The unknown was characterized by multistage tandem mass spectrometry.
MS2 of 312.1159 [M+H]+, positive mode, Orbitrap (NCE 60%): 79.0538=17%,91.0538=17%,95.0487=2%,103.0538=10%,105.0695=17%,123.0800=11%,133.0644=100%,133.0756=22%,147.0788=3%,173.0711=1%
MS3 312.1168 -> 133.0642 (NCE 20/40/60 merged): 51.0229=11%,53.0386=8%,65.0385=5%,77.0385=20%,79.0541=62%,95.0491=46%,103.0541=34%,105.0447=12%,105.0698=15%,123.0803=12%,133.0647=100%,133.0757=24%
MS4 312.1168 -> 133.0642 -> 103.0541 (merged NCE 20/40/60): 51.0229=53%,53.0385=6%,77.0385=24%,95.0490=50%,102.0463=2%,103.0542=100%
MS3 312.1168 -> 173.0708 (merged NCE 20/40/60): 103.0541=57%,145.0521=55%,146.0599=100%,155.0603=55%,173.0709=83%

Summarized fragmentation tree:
C17H18N3OS+ -(C8H9N3S)-> C9H9O+ -(CH2O)-> C8H7+
1. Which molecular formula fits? C17H17N3OS
2. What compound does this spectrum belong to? 4-ETHYL-N-[2-METHYL-5-(1H-PYRAZOL-5-YL)THIOPHEN-3-YL]BENZAMIDE
3. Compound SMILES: CCc1ccc(C(=O)Nc2cc(-c3ccn[nH]3)sc2C)cc1
